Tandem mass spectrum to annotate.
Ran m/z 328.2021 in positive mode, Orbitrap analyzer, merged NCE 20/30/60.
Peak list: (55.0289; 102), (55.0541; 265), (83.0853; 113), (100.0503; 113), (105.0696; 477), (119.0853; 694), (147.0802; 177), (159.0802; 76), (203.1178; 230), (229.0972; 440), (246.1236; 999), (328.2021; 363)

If [M+H]+ is correct, the neutral compound is 328.2021 - 1.0073 = 327.1948 Da.
Formula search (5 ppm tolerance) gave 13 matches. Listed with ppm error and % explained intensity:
C19H25N3O2 +0.4 ppm, 100%
C12H25N9S -1.6 ppm, 84%
C9H23F2N9O2 +1.7 ppm, 68%
The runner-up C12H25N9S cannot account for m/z 203.1178, which C19H25N3O2 explains as C12H15N2O+.
The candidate C19H25N3O2 wins on explained fragment intensity; error +0.4 ppm, RDBE 9.
Observed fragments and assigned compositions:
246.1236 C13H16N3O2+, loss of C6H10
229.0972 C13H13N2O2+, loss of C6H13N
203.1178 C12H15N2O+, loss of C7H11NO
119.0853 C9H11+, loss of C10H15N3O2
105.0696 C8H9+, loss of C11H17N3O2
100.0503 C3H6N3O+, loss of C16H20O
83.0853 C6H11+, loss of C13H15N3O2
55.0541 C4H7+, loss of C15H19N3O2
55.0289 C2H3N2+, loss of C17H23NO2
These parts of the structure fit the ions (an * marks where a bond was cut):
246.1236 *NC(=O)Cc1noc(CCc2cccc(C)c2)n1
229.0972 *C(=O)Cc1noc(CCc2cccc(C)c2)n1
203.1178 *Cc1noc(CCc2cccc(C)c2)n1
119.0853 *CCc1cccc(C)c1
Everything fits N-cyclohexyl-2-{5-[2-(3-methylphenyl)ethyl]-1,2,4-oxadiazol-3-yl}acetamide, C19H25N3O2, SMILES Cc1cccc(CCc2nc(CC(=O)NC3CCCCC3)no2)c1.
